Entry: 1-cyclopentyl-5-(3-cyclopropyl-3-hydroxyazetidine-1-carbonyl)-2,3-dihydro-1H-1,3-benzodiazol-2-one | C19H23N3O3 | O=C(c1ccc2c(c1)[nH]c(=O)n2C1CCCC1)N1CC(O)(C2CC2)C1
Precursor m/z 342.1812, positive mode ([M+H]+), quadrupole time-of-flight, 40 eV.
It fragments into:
133.0402  11
135.0563  4
161.0352  100
229.0980  22
CCS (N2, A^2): 191.1
